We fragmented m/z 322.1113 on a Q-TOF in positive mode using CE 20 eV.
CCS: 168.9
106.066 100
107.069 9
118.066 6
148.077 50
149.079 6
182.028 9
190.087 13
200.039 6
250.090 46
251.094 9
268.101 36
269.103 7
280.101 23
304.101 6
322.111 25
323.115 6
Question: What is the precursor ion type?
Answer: [M+H-NH3]+
Question: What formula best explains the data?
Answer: C16H22N2O4S
Question: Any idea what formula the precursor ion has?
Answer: C16H20NO4S+
Question: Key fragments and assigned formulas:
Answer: 280.101 C14H18NO3S+; 268.101 C13H18NO3S+; 250.090 C13H16NO2S+; 200.039 C8H10NO3S+; 190.087 C11H12NO2+; 182.028 C8H8NO2S+; 148.077 C9H10NO+; 106.066 C7H8N+
Question: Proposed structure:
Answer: C(=O)(CS(=O)(=O)C1CCCC1)N(CCC(N)=O)c1ccccc1
